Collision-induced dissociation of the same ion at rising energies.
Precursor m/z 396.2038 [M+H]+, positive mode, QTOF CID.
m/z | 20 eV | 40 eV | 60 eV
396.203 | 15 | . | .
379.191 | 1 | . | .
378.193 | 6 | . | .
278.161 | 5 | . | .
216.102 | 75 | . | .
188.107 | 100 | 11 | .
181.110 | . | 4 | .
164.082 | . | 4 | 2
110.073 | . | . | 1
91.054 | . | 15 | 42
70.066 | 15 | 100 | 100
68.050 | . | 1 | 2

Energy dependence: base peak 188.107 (C12H14NO+) at low CE -> 70.066 (C4H8N+) at high CE.
Q: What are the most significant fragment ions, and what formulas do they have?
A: 216.102 C13H14NO2+, 188.107 C12H14NO+, 91.054 C7H7+, 70.066 C4H8N+
Q: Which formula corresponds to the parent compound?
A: C21H25N5O3
Q: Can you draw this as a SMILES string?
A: Cn1cc(N2CCC(NC(=O)C3CCCN3C(=O)Cc3ccccc3)C2=O)cn1
